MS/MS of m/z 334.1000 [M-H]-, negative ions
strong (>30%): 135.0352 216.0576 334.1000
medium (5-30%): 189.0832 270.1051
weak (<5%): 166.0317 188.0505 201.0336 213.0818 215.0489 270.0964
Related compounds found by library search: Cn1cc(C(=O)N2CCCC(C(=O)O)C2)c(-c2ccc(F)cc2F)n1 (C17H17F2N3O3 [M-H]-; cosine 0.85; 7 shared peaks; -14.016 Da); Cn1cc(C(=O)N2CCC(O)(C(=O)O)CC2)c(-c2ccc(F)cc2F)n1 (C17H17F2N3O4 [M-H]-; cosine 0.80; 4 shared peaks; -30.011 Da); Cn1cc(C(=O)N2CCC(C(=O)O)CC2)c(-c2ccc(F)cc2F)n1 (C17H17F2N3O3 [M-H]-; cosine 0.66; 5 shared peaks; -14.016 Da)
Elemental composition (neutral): C16H15F2N3O3
Which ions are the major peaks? 270.1051 C15H13FN3O-, 216.0576 C11H7FN3O-
Best-matching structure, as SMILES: Cn1cc(C(=O)N2CCC(C(=O)O)C2)c(-c2ccc(F)cc2F)n1
MS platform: Bruker timsTOF Pro 2
Collision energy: 20/40/60 eV combined
Collision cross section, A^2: 186.4
